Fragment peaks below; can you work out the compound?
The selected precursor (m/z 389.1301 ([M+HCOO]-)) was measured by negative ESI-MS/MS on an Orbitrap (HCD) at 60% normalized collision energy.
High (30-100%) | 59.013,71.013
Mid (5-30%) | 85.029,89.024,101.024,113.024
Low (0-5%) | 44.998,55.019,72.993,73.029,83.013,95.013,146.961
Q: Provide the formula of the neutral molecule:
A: C12H24O11
Q: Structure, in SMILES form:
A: OCC(O)C(O)C(OC1OC(CO)C(O)C(O)C1O)C(O)CO
Q: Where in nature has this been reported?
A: Helianthus annuus
